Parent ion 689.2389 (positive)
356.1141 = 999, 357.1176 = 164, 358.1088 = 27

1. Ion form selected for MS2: [2M+Na]+
2. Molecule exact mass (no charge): 333.1244
3. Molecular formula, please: C17H20ClN3O2
4. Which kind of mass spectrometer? Bruker timsTOF Pro 2
5. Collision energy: 40 eV
6. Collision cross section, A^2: 252.1
